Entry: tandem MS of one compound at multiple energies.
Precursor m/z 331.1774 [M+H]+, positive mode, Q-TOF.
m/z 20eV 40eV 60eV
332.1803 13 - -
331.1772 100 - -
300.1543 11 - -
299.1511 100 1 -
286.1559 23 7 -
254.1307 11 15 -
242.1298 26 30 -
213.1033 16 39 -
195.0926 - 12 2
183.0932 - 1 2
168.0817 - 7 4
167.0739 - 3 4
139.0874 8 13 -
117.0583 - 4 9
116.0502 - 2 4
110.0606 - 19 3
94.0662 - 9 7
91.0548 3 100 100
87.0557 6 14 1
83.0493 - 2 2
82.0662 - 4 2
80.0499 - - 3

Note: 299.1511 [C16H19N4O2+] is the top peak at low CE, replaced by 91.0548 [C7H7+] once the energy is high.
formula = C17H22N4O3
name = 2-[4-(3-benzyl-1,2,4-oxadiazol-5-yl)-4-methoxypiperidin-1-yl]acetamide
smiles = COC1(c2nc(Cc3ccccc3)no2)CCN(CC(N)=O)CC1
